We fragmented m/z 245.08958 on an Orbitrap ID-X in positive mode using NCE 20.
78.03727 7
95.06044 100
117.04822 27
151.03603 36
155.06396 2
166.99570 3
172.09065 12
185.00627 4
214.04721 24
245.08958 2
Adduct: [M+H]+
Neutral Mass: 244.0816
Formula: C9H16N4S2
Fragments: 214.04721 C8H12N3S2+; 172.09065 C7H14N3S+; 151.03603 C4H11N2S2+; 117.04822 C4H9N2S+; 95.06044 C5H7N2+; 78.03727 C2H8NS+
Class: Organoheterocyclic compounds > Azoles > Imidazoles
Smiles: CN=C(S)NCCSCc1nc[nH]c1C
Name: Metiamide
